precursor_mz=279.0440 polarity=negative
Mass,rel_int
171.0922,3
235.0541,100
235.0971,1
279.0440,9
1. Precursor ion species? [M-H]-
2. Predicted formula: C12H12N2O4S
3. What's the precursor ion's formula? C12H11N2O4S-
4. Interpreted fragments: 235.0541 C11H11N2O2S-
5. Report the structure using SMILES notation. Cn1cc(S(=O)(=O)Nc2ccccc2)cc1C(=O)O
6. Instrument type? Orbitrap ID-X
7. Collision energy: NCE 15%
